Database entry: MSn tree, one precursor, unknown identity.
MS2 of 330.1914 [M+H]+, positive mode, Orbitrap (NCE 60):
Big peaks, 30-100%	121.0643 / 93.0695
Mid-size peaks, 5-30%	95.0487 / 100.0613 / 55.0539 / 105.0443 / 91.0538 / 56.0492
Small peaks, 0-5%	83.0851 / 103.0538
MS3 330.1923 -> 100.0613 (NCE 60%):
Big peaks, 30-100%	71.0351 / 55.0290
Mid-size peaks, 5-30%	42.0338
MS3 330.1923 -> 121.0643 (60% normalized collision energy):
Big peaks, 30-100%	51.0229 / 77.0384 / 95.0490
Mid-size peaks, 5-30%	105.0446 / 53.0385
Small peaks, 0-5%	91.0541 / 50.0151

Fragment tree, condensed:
C17H24N5O2+ -(C15H18O2)-> C2H6N5+
C17H24N5O2+ -(C9H15N5O)-> C8H9O+
Write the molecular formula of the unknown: C17H23N5O2. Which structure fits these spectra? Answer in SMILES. CC(Oc1ccccc1)C(=O)NCc1nnnn1C1CCCCC1.
